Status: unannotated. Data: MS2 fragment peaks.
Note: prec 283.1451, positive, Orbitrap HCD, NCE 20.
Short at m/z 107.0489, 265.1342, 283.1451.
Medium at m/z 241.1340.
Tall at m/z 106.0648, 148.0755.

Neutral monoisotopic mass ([M+H]+): 283.1451 - 1.0073 = 282.1378 Da
Entry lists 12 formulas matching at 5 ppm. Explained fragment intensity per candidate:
C14H19FN2O3 -0.5 ppm, 100%
C7H19FN8OS -3.0 ppm, 51%
C8H20FN6O2P +3.1 ppm, 63%
C17H18N2O2 +3.5 ppm, 100%
C7H16F2N8O2 +4.9 ppm, 63%
Tie-break: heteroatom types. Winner C17H18N2O2 (+3.5 ppm, RDBE 10); runner-up C14H19FN2O3 needs more element kinds.
Which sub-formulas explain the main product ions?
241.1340 C15H17N2O+, loss of ketene (C2H2O)
148.0755 C9H10NO+, loss of C8H9NO
106.0648 C7H8N+, loss of C10H11NO2
These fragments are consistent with 4',4''-Methylenebis(acetanilide), C17H18N2O2 (CC(=O)Nc1ccc(Cc2ccc(NC(C)=O)cc2)cc1).
